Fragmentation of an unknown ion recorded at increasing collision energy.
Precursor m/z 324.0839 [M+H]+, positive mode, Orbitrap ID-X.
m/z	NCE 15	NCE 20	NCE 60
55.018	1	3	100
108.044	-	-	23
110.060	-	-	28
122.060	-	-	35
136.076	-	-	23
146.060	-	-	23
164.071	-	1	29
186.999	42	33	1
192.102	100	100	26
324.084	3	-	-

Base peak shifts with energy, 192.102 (C11H14NO2+) first, then 55.018 (C3H3O+) at the top of the ramp.
Question: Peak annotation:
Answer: 192.102 C11H14NO2+, 186.999 C6H7N2OS2+, 164.071 C9H10NO2+, 146.060 C9H8NO+, 136.076 C8H10NO+, 122.060 C7H8NO+, 110.060 C6H8NO+, 108.044 C6H6NO+
Question: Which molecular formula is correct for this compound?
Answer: C14H17N3O2S2
Question: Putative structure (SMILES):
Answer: C(C)Oc1ccc(NC(=O)CCSc2nnc(C)s2)cc1
